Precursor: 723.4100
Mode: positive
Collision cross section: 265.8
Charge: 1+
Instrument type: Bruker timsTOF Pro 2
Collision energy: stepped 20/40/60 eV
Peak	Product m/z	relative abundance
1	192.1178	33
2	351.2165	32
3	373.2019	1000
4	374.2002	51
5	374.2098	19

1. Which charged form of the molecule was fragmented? [2M+Na]+
2. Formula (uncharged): C21H26N4O
